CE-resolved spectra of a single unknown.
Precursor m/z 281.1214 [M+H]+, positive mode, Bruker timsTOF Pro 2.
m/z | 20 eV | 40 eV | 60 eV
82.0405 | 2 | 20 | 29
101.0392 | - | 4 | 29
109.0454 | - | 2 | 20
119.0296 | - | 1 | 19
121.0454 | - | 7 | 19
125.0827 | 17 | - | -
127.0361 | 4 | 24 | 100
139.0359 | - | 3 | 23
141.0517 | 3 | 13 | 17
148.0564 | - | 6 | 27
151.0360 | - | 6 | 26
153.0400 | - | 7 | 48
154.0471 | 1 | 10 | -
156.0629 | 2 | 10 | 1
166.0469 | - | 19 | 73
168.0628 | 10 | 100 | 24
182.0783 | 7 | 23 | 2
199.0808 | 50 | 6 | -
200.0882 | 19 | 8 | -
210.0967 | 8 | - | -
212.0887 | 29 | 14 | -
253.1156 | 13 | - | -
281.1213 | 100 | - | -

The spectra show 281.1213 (C13H15F2N4O+) as the strongest signal at low energy, with 127.0361 (C7H5F2+) taking its place at high energy.
1. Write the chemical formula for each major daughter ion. 212.0887 C11H12F2NO+, 200.0882 C10H12F2NO+, 182.0783 C10H10F2N+, 168.0628 C9H8F2N+, 166.0469 C9H6F2N+, 153.0400 C8H5F2N+, 151.0360 C9H5F2+, 141.0517 C8H7F2+
2. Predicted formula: C13H14F2N4O
3. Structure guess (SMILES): Fc1ccc(C2CN(Cc3c[nH]nn3)CCO2)c(F)c1
